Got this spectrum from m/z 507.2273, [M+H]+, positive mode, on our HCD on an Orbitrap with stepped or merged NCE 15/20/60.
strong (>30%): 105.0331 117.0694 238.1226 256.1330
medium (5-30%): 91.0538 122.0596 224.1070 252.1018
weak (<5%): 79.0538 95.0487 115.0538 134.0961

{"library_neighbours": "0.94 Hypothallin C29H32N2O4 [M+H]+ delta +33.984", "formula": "C32H30N2O4", "diagnostic_ions": "105.0331 = benzoyl, 91.0538 = benzyl/tropylium", "class": "Organic acids and derivatives / Carboxylic acids and derivatives", "groups": "ester, amide, benzene ring", "smiles": "C(c1ccccc1)C(COC(=O)C(Cc1ccccc1)NC(=O)c1ccccc1)NC(=O)c1ccccc1", "name": "Asperphenamate"}
